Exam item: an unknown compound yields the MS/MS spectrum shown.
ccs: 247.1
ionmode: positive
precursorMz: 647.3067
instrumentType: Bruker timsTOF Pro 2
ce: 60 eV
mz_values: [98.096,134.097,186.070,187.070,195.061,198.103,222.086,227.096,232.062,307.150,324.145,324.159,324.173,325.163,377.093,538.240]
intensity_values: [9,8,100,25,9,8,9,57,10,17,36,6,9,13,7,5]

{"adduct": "[2M+H]+", "neutral_mass": "323.1495", "precursor_ion": "C32H35N14O2+", "fragments": "324.159 C16H18N7O+", "formula": "C16H17N7O", "rdbe": "12", "groups": "amide, benzene ring", "smiles": "C1CCn2c(nnc2NC(=O)c2ccc(-c3ncn(C)n3)cc2)C1"}
